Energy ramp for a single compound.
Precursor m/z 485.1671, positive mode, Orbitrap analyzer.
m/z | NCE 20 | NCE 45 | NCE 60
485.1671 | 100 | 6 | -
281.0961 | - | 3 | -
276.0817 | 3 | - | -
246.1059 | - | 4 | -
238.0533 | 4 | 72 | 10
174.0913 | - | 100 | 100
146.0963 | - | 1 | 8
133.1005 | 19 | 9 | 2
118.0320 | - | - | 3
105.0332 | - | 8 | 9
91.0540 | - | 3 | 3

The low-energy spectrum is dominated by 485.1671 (C24H29N4O3S2+), the high-energy spectrum by 174.0913 (C11H12NO+).
- Which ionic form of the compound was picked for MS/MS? [M+H]+
- Which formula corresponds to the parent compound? C24H28N4O3S2
- Output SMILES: Cc1ccc(C)c2sc(N3CCN(C(=O)c4ccc(S(=O)(=O)N5CCCC5)cc4)CC3)nc12
